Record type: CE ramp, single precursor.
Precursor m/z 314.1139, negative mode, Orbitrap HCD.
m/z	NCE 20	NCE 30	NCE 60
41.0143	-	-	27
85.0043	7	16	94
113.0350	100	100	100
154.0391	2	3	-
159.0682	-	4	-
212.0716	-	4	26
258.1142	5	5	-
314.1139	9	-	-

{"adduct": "[M-H]-", "fragments": "212.0716 C13H10NO2-; 113.0350 C4H5N2O2-; 85.0043 C2HN2O2-; 41.0143 CHN2-", "formula": "C16H17N3O4", "smiles": "CCOC(=O)C1=NNC2C(=O)N(c3cc(C)ccc3C)C(=O)C12"}
